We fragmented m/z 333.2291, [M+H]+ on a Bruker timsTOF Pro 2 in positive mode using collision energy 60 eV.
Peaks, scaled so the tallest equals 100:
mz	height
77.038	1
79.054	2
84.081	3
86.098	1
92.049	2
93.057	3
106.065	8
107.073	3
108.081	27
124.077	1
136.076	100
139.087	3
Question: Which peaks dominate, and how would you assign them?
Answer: 136.076 C8H10NO+, 108.081 C7H10N+, 106.065 C7H8N+
Question: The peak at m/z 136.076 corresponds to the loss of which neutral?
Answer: C10H19N3O
Question: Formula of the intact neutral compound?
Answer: C18H28N4O2
Question: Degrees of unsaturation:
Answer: 7
Question: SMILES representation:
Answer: Cc1ccc(CNC(=O)N2CCN(C3CC3)CC(C)C2)c(=O)n1C
Question: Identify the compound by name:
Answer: 4-cyclopropyl-N-[(1,6-dimethyl-2-oxo-1,2-dihydropyridin-3-yl)methyl]-6-methyl-1,4-diazepane-1-carboxamide
